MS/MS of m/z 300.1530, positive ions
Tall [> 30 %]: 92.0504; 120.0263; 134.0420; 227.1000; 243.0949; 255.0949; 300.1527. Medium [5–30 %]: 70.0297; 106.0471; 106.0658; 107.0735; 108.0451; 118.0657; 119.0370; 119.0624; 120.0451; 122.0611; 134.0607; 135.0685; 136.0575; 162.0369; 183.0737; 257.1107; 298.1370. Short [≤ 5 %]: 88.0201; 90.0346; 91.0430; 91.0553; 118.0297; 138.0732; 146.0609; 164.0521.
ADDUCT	[M+H]+
CANDIDATE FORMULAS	C7H19F2N9S (+1.7 ppm), C9H25N5O2S2 (+2.5 ppm), C14H19F2N3O2 (+4.0 ppm), C12H27FNO2PS (-9.0 ppm), C7H16F3N9O (+9.1 ppm); 26 CHNOPSFCl formulas within 10 ppm
FORMULA	C14H19F2N3O2
SMILES	CN(C)Cc1ccc(C(=O)N2CCOCC(F)(F)C2)cn1
INSTRUMENT	Bruker timsTOF Pro 2
COLLISION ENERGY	40 eV
